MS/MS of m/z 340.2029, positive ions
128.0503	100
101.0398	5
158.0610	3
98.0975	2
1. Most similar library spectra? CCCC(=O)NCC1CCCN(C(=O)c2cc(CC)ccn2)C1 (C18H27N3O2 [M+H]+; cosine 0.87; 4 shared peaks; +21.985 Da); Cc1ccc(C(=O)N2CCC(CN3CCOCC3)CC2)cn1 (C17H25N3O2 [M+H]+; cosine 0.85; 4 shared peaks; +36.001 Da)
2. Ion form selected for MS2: [M+H]+
3. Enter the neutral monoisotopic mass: 339.1947
4. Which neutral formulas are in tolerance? C19H30ClNO2 (-2.6 ppm), C20H25N3O2 (+2.8 ppm), C14H27F2N3O4 (-3.9 ppm), C16H31ClFNO3 (-6.0 ppm), C25H25N (-9.1 ppm); 29 CHNOPSFCl formulas within 10 ppm
5. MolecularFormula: C20H25N3O2
6. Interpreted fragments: 158.0610 C10H8NO+; 128.0503 C9H6N+
7. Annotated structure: CCCC(=O)NCC1CCCN(C(=O)c2ccc3ccccc3n2)C1
8. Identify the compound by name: N-{[1-(quinoline-2-carbonyl)piperidin-3-yl]methyl}butanamide
9. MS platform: Bruker timsTOF Pro 2
10. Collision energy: 60 eV
11. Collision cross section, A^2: 179.5
